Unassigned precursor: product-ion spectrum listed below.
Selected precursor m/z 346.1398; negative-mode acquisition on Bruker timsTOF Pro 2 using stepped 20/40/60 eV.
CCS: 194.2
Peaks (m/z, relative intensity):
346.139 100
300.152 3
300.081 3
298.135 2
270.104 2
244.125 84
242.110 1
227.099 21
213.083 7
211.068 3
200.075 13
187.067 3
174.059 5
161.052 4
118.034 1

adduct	[M-H]-
formula	C18H22FN3OS
smiles	CSC(C)C(=O)N1CCCCC1c1ncc(-c2cccc(F)c2)[nH]1
